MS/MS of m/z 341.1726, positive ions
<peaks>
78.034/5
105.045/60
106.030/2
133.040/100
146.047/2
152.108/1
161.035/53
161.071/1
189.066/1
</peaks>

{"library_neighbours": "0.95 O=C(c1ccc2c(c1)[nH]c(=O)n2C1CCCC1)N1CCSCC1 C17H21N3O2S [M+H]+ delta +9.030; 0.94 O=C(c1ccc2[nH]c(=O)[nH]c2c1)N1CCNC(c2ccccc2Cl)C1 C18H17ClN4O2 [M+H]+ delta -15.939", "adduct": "[M+H]+", "formula": "C17H20N6O2", "fragments": "161.035 C8H5N2O2+, 133.040 C7H5N2O+, 105.045 C6H5N2+", "groups": "amide, benzene ring, imidazole, pyrimidine", "smiles": "CCOc1nc2cc(C(=O)NCc3ccnc(N(C)C)n3)ccc2[nH]1", "instrument": "Bruker timsTOF Pro 2", "collision_energy": "60 eV", "ccs": "187.2"}
